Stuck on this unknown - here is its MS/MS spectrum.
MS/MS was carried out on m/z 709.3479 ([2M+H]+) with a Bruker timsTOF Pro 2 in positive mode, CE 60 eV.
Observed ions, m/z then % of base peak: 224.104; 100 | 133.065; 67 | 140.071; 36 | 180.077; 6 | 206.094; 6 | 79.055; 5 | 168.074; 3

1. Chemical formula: C19H22N4O3
2. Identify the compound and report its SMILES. Cc1ccc(C)c(C(=O)N2CC(N3CC(c4nc(C)no4)CC3=O)C2)c1
3. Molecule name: 1-[1-(2,5-dimethylbenzoyl)azetidin-3-yl]-4-(3-methyl-1,2,4-oxadiazol-5-yl)pyrrolidin-2-one
